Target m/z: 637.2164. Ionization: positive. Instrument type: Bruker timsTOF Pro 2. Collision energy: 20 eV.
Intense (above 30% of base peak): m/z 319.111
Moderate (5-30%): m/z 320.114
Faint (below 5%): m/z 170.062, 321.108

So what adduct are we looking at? [2M+H]+. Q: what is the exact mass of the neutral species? 318.1038. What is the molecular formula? C16H18N2O3S. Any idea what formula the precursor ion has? C32H37N4O6S2+. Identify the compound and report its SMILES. CS(=O)(=O)C1CCN(C(=O)c2c[nH]cc2-c2ccccc2)C1.
